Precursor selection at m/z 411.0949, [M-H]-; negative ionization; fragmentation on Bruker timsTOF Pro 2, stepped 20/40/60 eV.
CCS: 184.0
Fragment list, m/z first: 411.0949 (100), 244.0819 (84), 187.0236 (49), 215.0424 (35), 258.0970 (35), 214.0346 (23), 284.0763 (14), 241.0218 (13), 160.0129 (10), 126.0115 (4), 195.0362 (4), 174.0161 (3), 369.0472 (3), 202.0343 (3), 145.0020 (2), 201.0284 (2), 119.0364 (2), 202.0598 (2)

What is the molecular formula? C17H16ClF3N6O. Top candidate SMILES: c12ncnn1c(N(CCC)CC(=O)Nc1ccc(Cl)cc1)cc(C(F)(F)F)n2. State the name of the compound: N-(4-chlorophenyl)-2-{propyl[5-(trifluoromethyl)-[1,2,4]triazolo[1,5-a]pyrimidin-7-yl]amino}acetamide.
